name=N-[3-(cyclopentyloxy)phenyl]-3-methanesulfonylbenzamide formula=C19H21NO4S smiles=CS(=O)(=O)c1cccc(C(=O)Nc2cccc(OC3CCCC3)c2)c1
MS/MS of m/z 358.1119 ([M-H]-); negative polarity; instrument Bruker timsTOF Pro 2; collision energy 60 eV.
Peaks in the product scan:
Abundant (> 30 %) | 78.986, 134.025
Less abundant (5–30 %) | 63.963, 92.027, 182.074, 209.048, 288.034
Low abundance (≤ 5 %) | 91.019, 210.055, 288.040
Collision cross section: 196.5
